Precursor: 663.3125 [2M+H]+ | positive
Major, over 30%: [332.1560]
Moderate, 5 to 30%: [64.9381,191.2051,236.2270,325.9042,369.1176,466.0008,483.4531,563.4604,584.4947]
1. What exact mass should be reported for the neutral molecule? 331.1532
2. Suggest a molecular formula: C17H21N3O4
3. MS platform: Bruker timsTOF Pro 2
4. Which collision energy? 40 eV
5. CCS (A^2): 241.0
